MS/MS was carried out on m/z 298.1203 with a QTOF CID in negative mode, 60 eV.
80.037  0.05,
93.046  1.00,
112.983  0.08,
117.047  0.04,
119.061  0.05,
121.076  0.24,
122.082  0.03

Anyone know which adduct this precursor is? [M-H]-
Neutral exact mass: 299.1270
Which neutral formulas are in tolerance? C9H17N9OS (-0.3 ppm), C16H17N3O3 (+2.0 ppm), C16H20ClF2N (+7.8 ppm), C10H22ClN3O5 (+9.3 ppm); 31 CHNOPSFCl formulas within 10 ppm
Suggest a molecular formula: C16H17N3O3
What's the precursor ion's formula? C16H16N3O3-
What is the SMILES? O=C(O)c1cccc(CNC(=O)c2cnc3n2CCCC3)c1
